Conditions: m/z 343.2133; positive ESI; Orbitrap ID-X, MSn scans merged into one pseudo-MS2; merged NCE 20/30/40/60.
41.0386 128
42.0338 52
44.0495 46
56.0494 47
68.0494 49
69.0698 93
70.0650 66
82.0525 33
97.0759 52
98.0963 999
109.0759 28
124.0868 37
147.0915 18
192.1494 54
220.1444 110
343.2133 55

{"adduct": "[M+H]+", "neutral_mass": "342.2056", "formula": "C19H26N4O2", "fragments": "220.1444 C12H18N3O+; 98.0963 C6H12N+; 41.0386 C3H5+", "smiles": "CCc1nccn1CC1CCN(C(=O)Nc2ccccc2OC)CC1"}
